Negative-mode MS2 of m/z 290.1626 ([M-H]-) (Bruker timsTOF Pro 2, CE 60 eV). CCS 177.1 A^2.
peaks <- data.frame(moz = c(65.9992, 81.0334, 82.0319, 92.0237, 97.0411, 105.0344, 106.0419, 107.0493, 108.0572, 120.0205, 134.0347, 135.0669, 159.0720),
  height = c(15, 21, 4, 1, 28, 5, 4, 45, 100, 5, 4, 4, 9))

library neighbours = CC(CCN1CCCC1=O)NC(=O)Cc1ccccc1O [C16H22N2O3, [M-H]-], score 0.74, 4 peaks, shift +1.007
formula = C14H21N5O2
precursor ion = C14H20N5O2-
fragments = 135.0669 C6H7N4-; 134.0347 C6H4N3O-; 108.0572 C5H6N3-; 97.0411 C4H5N2O-; 65.9992 C3NO-
smiles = Cc1cc(NC(=O)C(C)Nc2cnn(C(C)(C)C)c2)on1
